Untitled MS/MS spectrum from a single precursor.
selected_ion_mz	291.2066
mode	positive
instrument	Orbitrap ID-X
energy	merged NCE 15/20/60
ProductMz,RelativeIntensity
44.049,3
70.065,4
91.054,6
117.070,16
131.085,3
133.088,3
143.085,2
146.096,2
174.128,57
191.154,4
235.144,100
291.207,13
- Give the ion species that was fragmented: [M+H]+
- Formula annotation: C17H26N2O2
- What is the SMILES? CN1CC(NC(=O)OC(C)(C)C)CC(c2ccccc2)C1
